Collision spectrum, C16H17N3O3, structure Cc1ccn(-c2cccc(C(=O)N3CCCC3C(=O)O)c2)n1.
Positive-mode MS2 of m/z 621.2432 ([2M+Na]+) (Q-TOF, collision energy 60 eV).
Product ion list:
322.1167(100) / 225.0640(16) / 191.1083(12) / 92.0460(6)
